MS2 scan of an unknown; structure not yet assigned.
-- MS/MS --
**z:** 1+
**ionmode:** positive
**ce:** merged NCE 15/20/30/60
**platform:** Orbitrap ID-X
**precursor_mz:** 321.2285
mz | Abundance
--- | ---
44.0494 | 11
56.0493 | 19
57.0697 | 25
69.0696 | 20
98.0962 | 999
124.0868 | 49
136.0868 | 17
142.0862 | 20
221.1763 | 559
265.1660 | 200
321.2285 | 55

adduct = [M+H]+
neutral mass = 320.2212
precursor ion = C17H29N4O2+
fragments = 265.1660 C13H21N4O2+; 221.1763 C12H21N4+; 98.0962 C6H12N+
neutral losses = C4H8 (butene) to 265.1660; C5H8O2 (C5H8O2 (Boc group as isobutene + CO2)) to 221.1763
formula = C17H28N4O2
groups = aniline nitrogen; carbamate; piperidine; pyrimidine
smiles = Cc1cnc(N(C)CC2CCN(C(=O)OC(C)(C)C)CC2)nc1
